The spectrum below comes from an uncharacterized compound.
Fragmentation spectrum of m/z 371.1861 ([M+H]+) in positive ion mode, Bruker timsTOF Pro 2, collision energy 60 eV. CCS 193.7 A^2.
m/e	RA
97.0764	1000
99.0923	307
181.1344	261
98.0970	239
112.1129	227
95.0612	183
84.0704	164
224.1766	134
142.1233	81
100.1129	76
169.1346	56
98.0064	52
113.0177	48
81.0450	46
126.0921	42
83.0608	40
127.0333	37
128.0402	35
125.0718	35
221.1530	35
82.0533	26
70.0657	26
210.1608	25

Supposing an [M+H]+ ion, M works out to 371.1861 - 1.0073 = 370.1788 Da.
Taking C15H26N6O3S from the 67 candidates at 10 ppm (+0.3 ppm error, RDBE 6).
Fragment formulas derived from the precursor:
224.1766 C12H22N3O+, loss of C3H5N3O2S
181.1344 C10H17N2O+, loss of C5H10N4O2S
112.1129 C7H14N+, loss of C8H13N5O3S
99.0923 C5H11N2+, loss of C10H16N4O3S
98.0970 C6H12N+, loss of C9H15N5O3S
97.0764 C5H9N2+, loss of C10H18N4O3S
95.0612 C5H7N2+, loss of C10H20N4O3S
Fragment-to-structure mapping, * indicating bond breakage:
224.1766 *N1CCN(CC(=O)N2CCCCCC2)CC1
99.0923 *CN1CCN(*)CC1
98.0970 *N1CCCCCC1
97.0764 *CN1CCN(*)CC1
Everything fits Cn1nncc1S(=O)(=O)N1CCN(CC(=O)N2CCCCCC2)CC1, a C15H26N6O3S molecule.
